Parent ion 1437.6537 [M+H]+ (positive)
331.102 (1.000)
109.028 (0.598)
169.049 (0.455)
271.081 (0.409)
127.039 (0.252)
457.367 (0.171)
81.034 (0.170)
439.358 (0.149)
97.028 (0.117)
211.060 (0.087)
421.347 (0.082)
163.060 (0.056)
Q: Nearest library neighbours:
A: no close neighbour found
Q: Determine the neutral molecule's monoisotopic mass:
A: 1436.6460
Q: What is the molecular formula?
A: C67H104O33
Q: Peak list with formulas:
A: 331.102 C14H19O9+, 271.081 C12H15O7+, 169.049 C8H9O4+, 127.039 C6H7O3+, 109.028 C6H5O2+
Q: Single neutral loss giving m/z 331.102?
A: C53H86O24
Q: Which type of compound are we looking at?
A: Lipids and lipid-like molecules / Prenol lipids
Q: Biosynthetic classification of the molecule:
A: Terpenoids > Triterpenoids > Oleanane triterpenoids
Q: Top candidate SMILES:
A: CC(=O)OCC1OC(OC2C(O)COC(OC3C(O)C(C)(C)CC4C5=CCC6C7(C)CCC(OC8OC(C(=O)O)C(O)C(O)C8OC8OC(CO)C(O)C(O)C8OC8OC(CO)C(O)C(O)C8O)C(C)(CO)C7CCC6(C)C5(C)CCC43C)C2O)C(OC(C)=O)C(OC(C)=O)C1OC(C)=O
Q: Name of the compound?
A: soyasaponin Ab
Q: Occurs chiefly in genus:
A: Glycine
Q: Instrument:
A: Orbitrap ID-X
Q: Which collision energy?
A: stepped or merged NCE 15/20/60
